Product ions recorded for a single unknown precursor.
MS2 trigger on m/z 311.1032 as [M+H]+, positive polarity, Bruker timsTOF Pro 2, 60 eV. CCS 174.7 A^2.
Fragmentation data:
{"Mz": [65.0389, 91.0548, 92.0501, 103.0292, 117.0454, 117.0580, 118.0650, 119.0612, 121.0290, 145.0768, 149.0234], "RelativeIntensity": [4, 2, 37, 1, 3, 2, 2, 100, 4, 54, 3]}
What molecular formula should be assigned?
C17H14N2O4
Molecular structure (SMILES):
Cc1ccc2nc(COC(=O)c3ccc4c(c3)OCO4)cn2c1
